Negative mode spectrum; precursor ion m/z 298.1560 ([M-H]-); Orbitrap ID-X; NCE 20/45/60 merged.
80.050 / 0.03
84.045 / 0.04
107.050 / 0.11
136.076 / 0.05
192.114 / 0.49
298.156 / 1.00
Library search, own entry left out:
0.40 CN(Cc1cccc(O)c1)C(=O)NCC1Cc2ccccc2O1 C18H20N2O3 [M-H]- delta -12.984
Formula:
C17H21N3O2
Molecular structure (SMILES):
CN(Cc1cccc(O)c1)C(=O)C1CCc2cnn(C)c2C1
